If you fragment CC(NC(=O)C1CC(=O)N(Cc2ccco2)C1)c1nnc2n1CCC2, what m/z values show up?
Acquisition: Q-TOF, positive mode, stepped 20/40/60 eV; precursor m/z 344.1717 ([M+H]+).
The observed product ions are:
81.0346/19 [C5H5O+], 110.0721/23 [C5H8N3+], 136.0879/25 [C7H10N3+], 153.1145/10 [C7H13N4+], 235.1201/2 [C11H15N4O2+], 247.1193/5 [C12H15N4O2+], 276.1470/15 [C13H18N5O2+], 344.1728/100 [C17H22N5O3+]
Ion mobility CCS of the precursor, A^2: 173.8
